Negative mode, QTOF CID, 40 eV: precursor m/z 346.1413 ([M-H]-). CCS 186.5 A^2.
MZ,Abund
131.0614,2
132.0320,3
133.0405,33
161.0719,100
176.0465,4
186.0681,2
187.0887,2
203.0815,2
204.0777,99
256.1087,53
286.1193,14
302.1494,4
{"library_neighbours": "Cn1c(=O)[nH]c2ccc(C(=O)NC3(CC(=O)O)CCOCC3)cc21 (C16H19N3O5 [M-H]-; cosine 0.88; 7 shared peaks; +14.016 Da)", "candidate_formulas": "C8H23F2N9S2 (0.0 ppm), C17H21N3O5 (+1.3 ppm), C13H28F2NO3PS (-2.8 ppm); 61 CHNOPSFCl formulas within 10 ppm", "formula": "C17H21N3O5", "fragments": "302.1494 C16H20N3O3-, 286.1193 C15H16N3O3-, 256.1087 C14H14N3O2-, 204.0777 C10H10N3O2-, 176.0465 C8H6N3O2-, 161.0719 C9H9N2O-, 133.0405 C7H5N2O-", "groups": "carboxylic acid, amide, benzene ring, imidazole", "name": "2-[4-(3-ethyl-2-oxo-2,3-dihydro-1H-1,3-benzodiazole-5-amido)oxan-4-yl]acetic acid", "smiles": "CCn1c(=O)[nH]c2ccc(C(=O)NC3(CC(=O)O)CCOCC3)cc21"}
